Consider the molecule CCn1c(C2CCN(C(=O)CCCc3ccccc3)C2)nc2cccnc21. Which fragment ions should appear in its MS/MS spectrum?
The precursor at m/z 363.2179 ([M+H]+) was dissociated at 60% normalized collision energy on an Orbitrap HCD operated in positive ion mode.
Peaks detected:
44.0493 | 20; 70.0648 | 20; 91.0538 | 80; 98.0961 | 8; 120.0553 | 8; 129.0695 | 32; 147.0802 | 18; 148.0866 | 39; 158.0710 | 11; 160.0867 | 43; 174.1020 | 6; 186.1025 | 29; 188.1180 | 100; 198.1272 | 3; 217.1449 | 60
